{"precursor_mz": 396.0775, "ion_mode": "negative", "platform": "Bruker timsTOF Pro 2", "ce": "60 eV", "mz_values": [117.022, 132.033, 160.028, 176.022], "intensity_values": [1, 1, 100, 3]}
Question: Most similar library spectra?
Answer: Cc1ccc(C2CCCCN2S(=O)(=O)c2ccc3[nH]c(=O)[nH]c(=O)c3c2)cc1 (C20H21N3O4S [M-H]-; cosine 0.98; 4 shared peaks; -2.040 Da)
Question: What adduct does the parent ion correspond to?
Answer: [M-H]-
Question: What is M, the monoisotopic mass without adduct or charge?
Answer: 397.0845
Question: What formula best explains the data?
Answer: C18H15N5O4S
Question: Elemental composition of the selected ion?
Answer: C18H14N5O4S-
Question: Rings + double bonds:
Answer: 14
Question: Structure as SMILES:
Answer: O=c1[nH]c(=O)c2cc(S(=O)(=O)Nc3ccc(Cn4ccnc4)cc3)ccc2[nH]1
Question: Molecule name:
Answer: N-{4-[(1H-imidazol-1-yl)methyl]phenyl}-2,4-dioxo-1,2,3,4-tetrahydroquinazoline-6-sulfonamide
